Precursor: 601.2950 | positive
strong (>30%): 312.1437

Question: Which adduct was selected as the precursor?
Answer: [2M+Na]+
Question: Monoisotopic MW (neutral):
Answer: 289.1539
Question: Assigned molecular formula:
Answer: C14H19N5O2
Question: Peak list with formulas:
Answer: 312.1437 C14H19N5NaO2+
Question: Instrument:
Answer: Bruker timsTOF Pro 2
Question: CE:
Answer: 40 eV
Question: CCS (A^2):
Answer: 243.3
